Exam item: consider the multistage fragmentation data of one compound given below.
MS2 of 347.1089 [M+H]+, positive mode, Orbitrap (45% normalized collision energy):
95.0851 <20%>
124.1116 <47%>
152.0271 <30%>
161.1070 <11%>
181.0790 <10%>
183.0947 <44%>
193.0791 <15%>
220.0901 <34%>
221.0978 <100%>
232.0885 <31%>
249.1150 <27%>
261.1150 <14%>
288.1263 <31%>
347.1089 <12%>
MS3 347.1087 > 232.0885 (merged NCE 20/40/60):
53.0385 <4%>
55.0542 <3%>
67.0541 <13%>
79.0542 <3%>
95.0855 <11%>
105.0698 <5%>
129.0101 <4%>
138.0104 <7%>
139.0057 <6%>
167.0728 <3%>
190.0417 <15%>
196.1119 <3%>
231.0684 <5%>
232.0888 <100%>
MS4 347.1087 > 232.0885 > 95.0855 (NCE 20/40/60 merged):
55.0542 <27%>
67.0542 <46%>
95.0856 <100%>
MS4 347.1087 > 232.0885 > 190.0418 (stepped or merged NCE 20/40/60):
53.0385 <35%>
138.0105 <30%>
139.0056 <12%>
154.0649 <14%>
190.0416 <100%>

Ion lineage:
C17H20ClN4S+ -(C3H5N3S)-> C14H15ClN+ -(C7H4ClN)-> C7H11+
C17H20ClN4S+ -(C3H5N3S)-> C14H15ClN+ -(C3H6)-> C11H9ClN+
1. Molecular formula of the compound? C17H19ClN4S
2. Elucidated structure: CC1CCC2(CC1)C(Nc1cccc(Cl)c1)=NC(=S)N2CC#N
3. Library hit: {4-[(3-chlorophenyl)imino]-8-methyl-2-thioxo-1,3-diazaspiro[4.5]dec-1-yl}acetonitrile
